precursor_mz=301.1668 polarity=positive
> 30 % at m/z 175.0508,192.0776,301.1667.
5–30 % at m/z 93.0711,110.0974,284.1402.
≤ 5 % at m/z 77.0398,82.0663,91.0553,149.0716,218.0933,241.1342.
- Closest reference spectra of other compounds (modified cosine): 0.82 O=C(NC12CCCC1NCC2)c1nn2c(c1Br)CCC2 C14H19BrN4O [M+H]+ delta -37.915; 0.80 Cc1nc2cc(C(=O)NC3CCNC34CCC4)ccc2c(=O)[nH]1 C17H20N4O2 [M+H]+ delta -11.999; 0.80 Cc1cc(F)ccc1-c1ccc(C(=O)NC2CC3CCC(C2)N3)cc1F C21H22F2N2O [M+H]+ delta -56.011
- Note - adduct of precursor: [M+H]+
- Which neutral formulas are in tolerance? C16H20N4O2 (+3.0 ppm), C16H28OS2 (+4.6 ppm), C13H26F2O3S (+8.2 ppm), C11H18F2N8 (-9.1 ppm); 25 CHNOPSFCl formulas within 10 ppm
- Candidate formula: C16H20N4O2
- MS2 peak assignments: 192.0776 C9H10N3O2+, 175.0508 C9H7N2O2+, 110.0974 C7H12N+
- From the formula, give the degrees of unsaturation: 9
- Annotated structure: Cn1cc(-c2ccoc2C(=O)NC2CC(N)C23CCC3)cn1
- Substance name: N-{3-aminospiro[3.3]heptan-1-yl}-3-(1-methyl-1H-pyrazol-4-yl)furan-2-carboxamide
- Instrument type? Bruker timsTOF Pro 2
- Which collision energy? 20 eV
- CCS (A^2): 174.4
